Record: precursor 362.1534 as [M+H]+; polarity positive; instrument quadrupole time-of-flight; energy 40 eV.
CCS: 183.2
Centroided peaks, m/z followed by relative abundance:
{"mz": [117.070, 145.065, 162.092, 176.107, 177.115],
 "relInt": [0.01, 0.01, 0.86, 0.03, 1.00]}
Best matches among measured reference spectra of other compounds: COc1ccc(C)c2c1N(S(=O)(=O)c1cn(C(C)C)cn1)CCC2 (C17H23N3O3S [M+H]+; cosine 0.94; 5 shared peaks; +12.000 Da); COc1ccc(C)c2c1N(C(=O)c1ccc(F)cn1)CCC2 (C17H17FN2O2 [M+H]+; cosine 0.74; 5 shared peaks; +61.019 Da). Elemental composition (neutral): C18H23N3O3S. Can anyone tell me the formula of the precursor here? C18H24N3O3S+. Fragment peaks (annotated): 177.115 C11H15NO+, 176.107 C11H14NO+, 162.092 C10H12NO+. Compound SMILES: COc1ccc(C)c2c1N(S(=O)(=O)c1cn3c(n1)CCCC3)CCC2.
